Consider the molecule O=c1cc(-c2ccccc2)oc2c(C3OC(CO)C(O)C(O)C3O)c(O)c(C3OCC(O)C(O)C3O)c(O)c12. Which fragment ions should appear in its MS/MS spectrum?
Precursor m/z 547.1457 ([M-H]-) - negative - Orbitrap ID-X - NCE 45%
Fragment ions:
[281.0820 : 3%; 295.0616 : 3%; 309.0769 : 7%; 337.0718 : 100%; 349.0720 : 8%; 367.0823 : 67%; 379.0825 : 5%; 391.0818 : 2%; 397.0934 : 4%; 409.0930 : 7%; 427.1036 : 7%; 457.1139 : 7%; 487.1252 : 4%; 547.1448 : 2%]
